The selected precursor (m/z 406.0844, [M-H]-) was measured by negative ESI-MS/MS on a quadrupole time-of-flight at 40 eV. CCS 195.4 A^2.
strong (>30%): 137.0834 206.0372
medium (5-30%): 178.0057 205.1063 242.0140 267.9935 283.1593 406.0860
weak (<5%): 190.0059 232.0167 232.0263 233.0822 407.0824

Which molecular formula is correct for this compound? C18H19Cl2N5O2. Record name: 1-(3,5-dichlorobenzoyl)-N-{5H,6H,7H,8H-[1,2,4]triazolo[4,3-a]pyridin-3-yl}pyrrolidine-2-carboxamide. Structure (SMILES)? O=C(Nc1nnc2n1CCCC2)C1CCCN1C(=O)c1cc(Cl)cc(Cl)c1.
